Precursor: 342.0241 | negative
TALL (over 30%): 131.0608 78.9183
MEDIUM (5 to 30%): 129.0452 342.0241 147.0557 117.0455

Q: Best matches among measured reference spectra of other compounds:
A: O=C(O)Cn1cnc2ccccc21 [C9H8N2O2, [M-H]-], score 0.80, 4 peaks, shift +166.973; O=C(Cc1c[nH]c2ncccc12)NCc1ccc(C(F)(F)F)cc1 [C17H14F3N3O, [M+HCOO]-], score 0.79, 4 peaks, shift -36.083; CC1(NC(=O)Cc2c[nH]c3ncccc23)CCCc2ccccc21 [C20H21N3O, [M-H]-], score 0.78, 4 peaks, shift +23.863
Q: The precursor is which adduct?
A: [M-H]-
Q: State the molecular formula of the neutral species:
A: C16H14BrN3O
Q: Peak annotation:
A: 131.0608 C8H7N2-, 129.0452 C8H5N2-, 78.9183 Br-
Q: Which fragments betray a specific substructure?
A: 78.9183 = bromide
Q: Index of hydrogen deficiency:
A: 11
Q: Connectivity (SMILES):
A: Brc1cccc(CNC(=O)Cc2c[nH]c3ncccc23)c1
Q: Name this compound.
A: N-[(3-BROMOPHENYL)METHYL]-2-{1H-PYRROLO[2,3-B]PYRIDIN-3-YL}ACETAMIDE
Q: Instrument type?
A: Orbitrap ID-X
Q: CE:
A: NCE 45
